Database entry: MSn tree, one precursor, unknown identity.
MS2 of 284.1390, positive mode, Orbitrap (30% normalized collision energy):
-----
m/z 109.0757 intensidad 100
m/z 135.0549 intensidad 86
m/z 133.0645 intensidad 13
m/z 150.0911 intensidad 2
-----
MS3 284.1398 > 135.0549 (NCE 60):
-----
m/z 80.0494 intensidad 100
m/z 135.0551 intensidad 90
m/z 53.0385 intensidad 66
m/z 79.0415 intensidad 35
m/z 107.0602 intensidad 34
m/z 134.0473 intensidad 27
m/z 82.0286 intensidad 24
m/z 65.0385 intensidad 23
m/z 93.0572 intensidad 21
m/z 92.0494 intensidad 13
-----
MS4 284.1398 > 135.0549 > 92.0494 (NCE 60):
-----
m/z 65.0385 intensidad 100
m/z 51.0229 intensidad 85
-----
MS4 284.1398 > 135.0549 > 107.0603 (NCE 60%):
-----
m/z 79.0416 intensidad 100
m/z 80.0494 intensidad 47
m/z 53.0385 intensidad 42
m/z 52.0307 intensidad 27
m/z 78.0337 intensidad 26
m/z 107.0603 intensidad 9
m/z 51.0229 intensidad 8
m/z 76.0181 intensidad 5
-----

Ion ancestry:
C16H18N3O2+ -(C9H11NO)-> C7H7N2O+ -(CHNO)-> C6H6N+
C16H18N3O2+ -(C9H11NO)-> C7H7N2O+ -(CO)-> C6H7N2+
Adduct: [M+H]+
Formula: C16H17N3O2
Smiles: Cc1cnccc1NC(=O)NC1c2ccccc2CC1O
